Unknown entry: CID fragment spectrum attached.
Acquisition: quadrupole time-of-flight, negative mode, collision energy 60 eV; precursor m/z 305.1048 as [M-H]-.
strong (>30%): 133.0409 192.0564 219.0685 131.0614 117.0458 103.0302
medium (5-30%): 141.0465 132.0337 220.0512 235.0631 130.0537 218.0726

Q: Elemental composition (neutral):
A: C17H14N4O2
Q: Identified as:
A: 6-(2-methyl-4-oxo-2,3,4,5-tetrahydro-1H-1,5-benzodiazepine-1-carbonyl)pyridine-3-carbonitrile
Q: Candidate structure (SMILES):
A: CC1CC(=O)Nc2ccccc2N1C(=O)c1ccc(C#N)cn1
